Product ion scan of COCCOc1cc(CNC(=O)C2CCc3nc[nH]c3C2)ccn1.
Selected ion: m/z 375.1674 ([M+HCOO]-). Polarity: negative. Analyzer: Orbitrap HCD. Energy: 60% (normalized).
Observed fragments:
[44.9977 21 / 93.0451 100 [C5H5N2-] / 119.0606 3 [C7H7N2-] / 121.0763 4 [C7H9N2-] / 177.0660 2 [C9H9N2O2-] / 235.1081 4 [C12H15N2O3-] / 271.1188 7 [C14H15N4O2-] / 329.1608 5 [C17H21N4O3-]]
